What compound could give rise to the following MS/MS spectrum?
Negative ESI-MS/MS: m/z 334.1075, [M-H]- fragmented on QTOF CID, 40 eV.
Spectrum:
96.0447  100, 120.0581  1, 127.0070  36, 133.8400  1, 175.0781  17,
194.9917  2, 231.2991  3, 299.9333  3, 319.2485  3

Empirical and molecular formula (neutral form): C15H18ClN5O2
Assigned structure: Cn1cc(C2(C)CN(C(=O)Nc3cncc(Cl)c3)CCO2)cn1
